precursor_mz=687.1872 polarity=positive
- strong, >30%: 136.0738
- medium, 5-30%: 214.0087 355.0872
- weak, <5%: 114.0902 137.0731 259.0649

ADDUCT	[2M+Na]+
NEUTRAL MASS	332.0984
FORMULA	C14H15F3N2O4
PRECURSOR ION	C28H30F6N4NaO8+
FRAGMENTS	136.0738 C6H11NNaO+
RDBE	7
SMILES	COCC1(C(=O)O)CCCN1C(=O)c1ccc(C(F)(F)F)cn1
INSTRUMENT	Bruker timsTOF Pro 2
COLLISION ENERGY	60 eV
CCS	246.8
